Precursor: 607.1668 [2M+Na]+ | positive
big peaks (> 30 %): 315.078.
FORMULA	C14H16N2O3S
RDBE	8
INSTRUMENT	Bruker timsTOF Pro 2
COLLISION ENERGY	60 eV
CCS	237.5
